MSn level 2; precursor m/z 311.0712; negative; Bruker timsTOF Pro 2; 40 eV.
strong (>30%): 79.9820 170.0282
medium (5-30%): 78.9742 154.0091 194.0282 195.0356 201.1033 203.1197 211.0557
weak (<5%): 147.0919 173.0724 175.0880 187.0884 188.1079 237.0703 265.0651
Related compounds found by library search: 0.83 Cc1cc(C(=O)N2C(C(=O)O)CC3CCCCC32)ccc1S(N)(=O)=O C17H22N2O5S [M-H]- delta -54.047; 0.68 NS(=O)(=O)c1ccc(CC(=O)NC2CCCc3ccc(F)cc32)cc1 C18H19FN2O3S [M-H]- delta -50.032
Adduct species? [M-H]-
Monoisotopic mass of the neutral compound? 312.0780
Candidate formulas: C13H22ClFOS2 (0.0 ppm), C13H16N2O5S (+1.6 ppm), C8H11F3N6O4 (-2.9 ppm), C6H16F4N6S2 (-9.4 ppm); 68 CHNOPSFCl formulas within 10 ppm
Anyone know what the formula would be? C13H16N2O5S
Main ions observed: 265.0651 C12H13N2O3S-, 211.0557 C9H11N2O2S-, 194.0282 C9H8NO2S-, 188.1079 C12H14NO-, 170.0282 C7H8NO2S-, 154.0091 C7H6O2S-, 79.9820 H2NO2S-, 78.9742 HNO2S-
Precursor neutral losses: CH2O2 (formic acid (or H2O + CO)) to 265.0651
Putative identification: (2R)-1-(3-methyl-4-sulfamoylbenzoyl)pyrrolidine-2-carboxylic acid
2D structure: Cc1cc(C(=O)N2CCCC2C(=O)O)ccc1S(N)(=O)=O
